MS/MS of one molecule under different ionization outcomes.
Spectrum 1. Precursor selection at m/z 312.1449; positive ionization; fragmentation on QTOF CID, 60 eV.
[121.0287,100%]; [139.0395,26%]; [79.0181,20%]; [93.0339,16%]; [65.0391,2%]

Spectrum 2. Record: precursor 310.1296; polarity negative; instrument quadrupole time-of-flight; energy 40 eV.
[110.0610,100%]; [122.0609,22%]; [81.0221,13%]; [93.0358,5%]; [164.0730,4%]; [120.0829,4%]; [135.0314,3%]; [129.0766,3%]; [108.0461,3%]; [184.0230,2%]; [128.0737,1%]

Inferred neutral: 311.1376 from 312.1449 as [M+H]+, 311.1369 from 310.1296 as [M-H]-
1. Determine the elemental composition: C15H21NO6
2. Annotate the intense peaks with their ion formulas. from the [M+H]+ precursor, 139.0395 C7H7O3+, 121.0287 C7H5O2+, 93.0339 C6H5O+, 79.0181 C5H3O+
3. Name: 2-methyl-5-({3-[(oxolan-2-yl)methoxy]propanamido}methyl)furan-3-carboxylic acid
4. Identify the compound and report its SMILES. O(CCC(=O)NCc1cc(C(=O)O)c(C)o1)CC1CCCO1
